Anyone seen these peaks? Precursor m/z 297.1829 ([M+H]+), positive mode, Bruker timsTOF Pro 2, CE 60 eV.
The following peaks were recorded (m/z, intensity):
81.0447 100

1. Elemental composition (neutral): C16H20N6
2. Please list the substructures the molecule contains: benzene ring, pyrazole
3. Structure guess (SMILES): CC(C)(C)n1cc(CNc2nncn2-c2ccccc2)cn1
4. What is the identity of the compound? N-[(1-tert-butyl-1H-pyrazol-4-yl)methyl]-4-phenyl-4H-1,2,4-triazol-3-amine
